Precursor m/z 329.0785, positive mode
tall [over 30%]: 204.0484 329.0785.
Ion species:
[M+H]+
Formula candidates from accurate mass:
C9H10ClFN10O (+0.2 ppm), C13H19ClF2O3S (+0.2 ppm), C17H16N2OS2 (+2.5 ppm), C11H18F2N2O3S2 (-4.5 ppm), C10H18Cl2F4N2O (-6.1 ppm); 92 CHNOPSFCl formulas within 10 ppm
Molecular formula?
C17H16N2OS2
Main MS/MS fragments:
204.0484 C11H10NOS+
Structure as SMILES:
COc1ccccc1-c1nc(CSc2ccc(C)cn2)cs1
Compound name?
2-({[2-(2-methoxyphenyl)-1,3-thiazol-4-yl]methyl}sulfanyl)-5-methylpyridine
MS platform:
Bruker timsTOF Pro 2
Collision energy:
20 eV
CCS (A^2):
172.2
